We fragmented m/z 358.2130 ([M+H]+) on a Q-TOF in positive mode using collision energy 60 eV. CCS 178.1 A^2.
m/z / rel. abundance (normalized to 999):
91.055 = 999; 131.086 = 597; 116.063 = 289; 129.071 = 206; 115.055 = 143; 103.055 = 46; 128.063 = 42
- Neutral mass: 357.2052
- Neutral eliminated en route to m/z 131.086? C10H17N3O3
- Which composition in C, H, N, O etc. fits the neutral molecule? C20H27N3O3
- Rings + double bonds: 9
- What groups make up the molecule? amide; methoxy; urea; benzene ring; piperidine
- Give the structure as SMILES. O=C1NC2CN(C(=O)C3(c4ccccc4C)CC3)CCC2N1CCOC
